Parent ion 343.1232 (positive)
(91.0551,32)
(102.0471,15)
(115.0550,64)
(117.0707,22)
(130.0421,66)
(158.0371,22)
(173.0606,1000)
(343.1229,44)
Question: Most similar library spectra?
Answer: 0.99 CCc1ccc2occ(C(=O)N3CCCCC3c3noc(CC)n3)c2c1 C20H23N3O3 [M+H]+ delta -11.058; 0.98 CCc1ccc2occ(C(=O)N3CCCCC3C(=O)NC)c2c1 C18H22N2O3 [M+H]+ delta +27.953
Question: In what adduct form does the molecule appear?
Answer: [M+H]+
Question: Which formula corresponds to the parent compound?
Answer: C17H18N4O2S
Question: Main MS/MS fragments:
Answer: 173.0606 C11H9O2+, 130.0421 C4H8N3S+, 115.0550 C9H7+, 91.0551 C7H7+
Question: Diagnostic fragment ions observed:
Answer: 91.0551 = benzyl/tropylium
Question: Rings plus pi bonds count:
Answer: 11
Question: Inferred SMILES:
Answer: CCc1ccc2occ(C(=O)N3CCN(c4ncns4)CC3)c2c1
Question: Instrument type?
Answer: Bruker timsTOF Pro 2
Question: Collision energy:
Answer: stepped 20/40/60 eV
Question: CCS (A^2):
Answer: 182.5
